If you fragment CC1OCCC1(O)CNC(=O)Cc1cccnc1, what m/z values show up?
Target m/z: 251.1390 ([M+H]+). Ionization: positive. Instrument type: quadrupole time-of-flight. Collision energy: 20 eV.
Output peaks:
add_peak(251.1395, 97)(C13H19N2O3+) add_peak(233.1293, 11)(C13H17N2O2+) add_peak(189.1024, 5)(C11H13N2O+) add_peak(149.0715, 5)(C8H9N2O+) add_peak(137.0715, 16)(C7H9N2O+) add_peak(120.0450, 25)(C7H6NO+) add_peak(97.0650, 100)(C6H9O+) add_peak(96.0812, 3)(C6H10N+) add_peak(70.0650, 2)(C4H8N+)
Ion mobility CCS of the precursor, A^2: 165.9
